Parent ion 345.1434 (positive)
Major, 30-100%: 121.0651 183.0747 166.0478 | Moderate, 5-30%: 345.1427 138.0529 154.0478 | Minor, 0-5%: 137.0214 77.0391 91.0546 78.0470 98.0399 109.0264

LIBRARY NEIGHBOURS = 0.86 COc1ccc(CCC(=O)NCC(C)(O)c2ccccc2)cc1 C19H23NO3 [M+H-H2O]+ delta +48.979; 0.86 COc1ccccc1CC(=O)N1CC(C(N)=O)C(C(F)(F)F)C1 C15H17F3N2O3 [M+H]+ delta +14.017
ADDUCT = [M+H]+
NEUTRAL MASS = 344.1348
CANDIDATE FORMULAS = C16H19F3N2O3 (+3.9 ppm), C14H16N8O3 (+4.6 ppm), C10H21FN4O8 (+5.2 ppm), C11H18ClFN10 (-7.9 ppm), C12H22F2N2O7 (-9.8 ppm); 71 CHNOPSFCl formulas within 10 ppm
FORMULA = C16H19F3N2O3
FRAGMENTS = 183.0747 C6H10F3N2O+; 166.0478 C6H7F3NO+; 121.0651 C8H9O+
SMILES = COc1ccc(CCC(=O)N2CC(C(N)=O)C(C(F)(F)F)C2)cc1
NAME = (3S,4S)-1-[3-(4-methoxyphenyl)propanoyl]-4-(trifluoromethyl)pyrrolidine-3-carboxamide
INSTRUMENT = Bruker timsTOF Pro 2
COLLISION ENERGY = stepped 20/40/60 eV
